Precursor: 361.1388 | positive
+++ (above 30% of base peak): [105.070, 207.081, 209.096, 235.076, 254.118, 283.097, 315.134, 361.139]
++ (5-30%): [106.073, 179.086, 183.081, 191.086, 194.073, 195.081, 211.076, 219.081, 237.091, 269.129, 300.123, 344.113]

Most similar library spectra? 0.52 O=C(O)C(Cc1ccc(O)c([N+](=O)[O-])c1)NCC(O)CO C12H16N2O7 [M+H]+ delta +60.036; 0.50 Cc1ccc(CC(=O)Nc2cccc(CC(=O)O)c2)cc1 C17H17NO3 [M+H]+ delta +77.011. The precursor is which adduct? [M+H]+. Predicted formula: C18H20N2O6. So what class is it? Carboxylic acids and derivatives / Amino acids, peptides, and analogues. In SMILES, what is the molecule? NC(Cc1ccc(O)c(-c2cc(CC(N)C(=O)O)ccc2O)c1)C(=O)O. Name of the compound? L,L-dityrosine. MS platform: Orbitrap ID-X, MSn scans merged into one pseudo-MS2. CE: NCE 15/20/40/60 merged.
